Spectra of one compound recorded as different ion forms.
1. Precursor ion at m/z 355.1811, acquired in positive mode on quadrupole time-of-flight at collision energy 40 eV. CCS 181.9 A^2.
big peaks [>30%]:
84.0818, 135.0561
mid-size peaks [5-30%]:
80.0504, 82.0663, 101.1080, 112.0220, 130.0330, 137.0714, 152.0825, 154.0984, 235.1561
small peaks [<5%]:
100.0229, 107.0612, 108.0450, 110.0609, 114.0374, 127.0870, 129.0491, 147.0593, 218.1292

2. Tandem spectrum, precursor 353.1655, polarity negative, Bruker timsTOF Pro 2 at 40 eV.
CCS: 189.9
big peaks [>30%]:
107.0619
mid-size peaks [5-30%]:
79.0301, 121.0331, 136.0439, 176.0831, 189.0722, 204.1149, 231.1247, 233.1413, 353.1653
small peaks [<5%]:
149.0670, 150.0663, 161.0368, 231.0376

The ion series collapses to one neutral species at 354.1738 from 355.1811 as [M+H]+; 354.1728 from 353.1655 as [M-H]-.
formula	C16H26N4O3S
fragments	from the [M-H]- precursor, 233.1413 C12H17N4O-, 204.1149 C11H14N3O-, 176.0831 C9H10N3O-, 136.0439 C4H10NO2S-, 107.0619 C6H7N2-
smiles	CCc1ncncc1C(=O)NC1CCN(S(=O)(=O)C(C)(C)C)CC1
